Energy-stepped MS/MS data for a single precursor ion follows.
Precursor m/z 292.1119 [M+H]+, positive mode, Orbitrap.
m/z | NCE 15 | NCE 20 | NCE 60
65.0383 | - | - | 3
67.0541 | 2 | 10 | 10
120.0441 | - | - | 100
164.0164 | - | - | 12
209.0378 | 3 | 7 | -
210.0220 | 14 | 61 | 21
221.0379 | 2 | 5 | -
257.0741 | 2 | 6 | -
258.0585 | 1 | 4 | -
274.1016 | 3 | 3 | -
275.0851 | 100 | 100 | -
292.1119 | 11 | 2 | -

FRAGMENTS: 275.0851 C14H15N2O2S+, 164.0164 C8H6NOS+, 67.0541 C5H7+
FORMULA: C14H17N3O2S
SMILES: Cc1ccc(-c2nc(C(=O)NCC(N)C3CC3)cs2)o1
